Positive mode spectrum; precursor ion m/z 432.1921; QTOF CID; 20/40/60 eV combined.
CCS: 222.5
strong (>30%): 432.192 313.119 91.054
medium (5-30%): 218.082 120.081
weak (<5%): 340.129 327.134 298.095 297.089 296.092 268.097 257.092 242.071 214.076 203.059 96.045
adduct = [M+H]+
neutral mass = 431.1845
diagnostic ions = 91.054 = benzyl/tropylium
formula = C25H25N3O4
smiles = COc1cc(C=Cc2nc3c(c(=O)[nH]2)CN(Cc2ccccc2)CC3)cc2c1OCCO2
